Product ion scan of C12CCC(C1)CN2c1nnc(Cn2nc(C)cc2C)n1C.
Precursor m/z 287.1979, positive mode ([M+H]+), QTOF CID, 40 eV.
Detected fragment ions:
**Strong (above 30% of base peak)** 81.0707, 99.0672, 109.0766, 111.0674, 179.1297, 191.1301, 287.1986
**Medium (5-30%)** 79.0551, 97.0770, 133.0768, 207.1360, 219.1366
